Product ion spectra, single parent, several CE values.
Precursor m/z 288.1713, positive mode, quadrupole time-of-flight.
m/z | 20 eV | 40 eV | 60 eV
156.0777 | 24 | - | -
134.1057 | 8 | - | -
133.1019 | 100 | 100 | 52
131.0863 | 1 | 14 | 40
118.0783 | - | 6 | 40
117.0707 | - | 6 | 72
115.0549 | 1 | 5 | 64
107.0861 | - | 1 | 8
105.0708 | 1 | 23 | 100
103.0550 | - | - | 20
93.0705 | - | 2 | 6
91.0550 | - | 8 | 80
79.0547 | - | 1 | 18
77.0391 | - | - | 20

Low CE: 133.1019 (C10H13+) most intense. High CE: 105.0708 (C8H9+) most intense.
1. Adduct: [M+H]+
2. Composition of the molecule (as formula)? C16H21N3O2
3. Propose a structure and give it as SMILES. Cc1cc(C)cc(C(C)NC(=O)NCc2cc(C)no2)c1
4. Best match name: 1-[1-(3,5-dimethylphenyl)ethyl]-3-[(3-methyl-1,2-oxazol-5-yl)methyl]urea
